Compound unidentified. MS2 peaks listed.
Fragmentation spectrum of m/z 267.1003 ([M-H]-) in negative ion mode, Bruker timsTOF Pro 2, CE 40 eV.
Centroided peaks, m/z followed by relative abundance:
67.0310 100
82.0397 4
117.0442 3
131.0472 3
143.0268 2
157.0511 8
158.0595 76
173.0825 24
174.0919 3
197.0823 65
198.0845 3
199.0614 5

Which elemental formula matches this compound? C13H12N6O
Annotated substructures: amide, benzene ring, pyrazole
Resolved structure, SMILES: Cn1cnc(-c2cccc(NC(=O)c3cc[nH]n3)c2)n1
